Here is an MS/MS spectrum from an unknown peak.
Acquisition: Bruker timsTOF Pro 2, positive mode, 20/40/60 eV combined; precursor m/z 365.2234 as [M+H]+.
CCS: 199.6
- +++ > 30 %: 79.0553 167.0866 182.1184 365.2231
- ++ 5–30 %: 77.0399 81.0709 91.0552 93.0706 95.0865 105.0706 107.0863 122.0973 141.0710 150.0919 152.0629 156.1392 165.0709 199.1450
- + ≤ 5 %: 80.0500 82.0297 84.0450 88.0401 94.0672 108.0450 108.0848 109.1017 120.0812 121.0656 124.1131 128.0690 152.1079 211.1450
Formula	C23H28N2O2
Smiles	COCC1(C2CCC2)CN(C(=O)NC2CC2c2ccc3ccccc3c2)C1
